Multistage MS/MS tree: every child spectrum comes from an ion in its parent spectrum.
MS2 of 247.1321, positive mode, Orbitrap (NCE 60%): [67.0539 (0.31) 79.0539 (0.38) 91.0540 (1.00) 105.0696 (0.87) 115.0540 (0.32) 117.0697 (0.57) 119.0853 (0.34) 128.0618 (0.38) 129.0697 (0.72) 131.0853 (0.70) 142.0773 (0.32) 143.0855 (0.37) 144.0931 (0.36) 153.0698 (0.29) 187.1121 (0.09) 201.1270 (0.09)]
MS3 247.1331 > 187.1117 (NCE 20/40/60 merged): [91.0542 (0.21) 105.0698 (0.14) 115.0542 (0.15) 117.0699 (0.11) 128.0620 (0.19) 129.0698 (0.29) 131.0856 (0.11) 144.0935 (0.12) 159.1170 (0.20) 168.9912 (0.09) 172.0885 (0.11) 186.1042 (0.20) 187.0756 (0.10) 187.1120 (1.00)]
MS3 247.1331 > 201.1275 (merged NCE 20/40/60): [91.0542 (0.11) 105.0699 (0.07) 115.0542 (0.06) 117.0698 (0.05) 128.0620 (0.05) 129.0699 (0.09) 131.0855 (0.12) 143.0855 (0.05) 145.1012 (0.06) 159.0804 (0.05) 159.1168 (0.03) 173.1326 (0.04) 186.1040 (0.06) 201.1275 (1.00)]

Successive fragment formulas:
C15H19O3+ -(C2H4O2)-> C13H15O+
C15H19O3+ -(CH2O2)-> C14H17O+
Adduct: [M+H-2H2O]+
Formula: C15H22O5
Class: Terpene lactones
Smiles: C=C1C(=O)OC2C1CCC(C)C(CCC(=O)O)C2(C)O
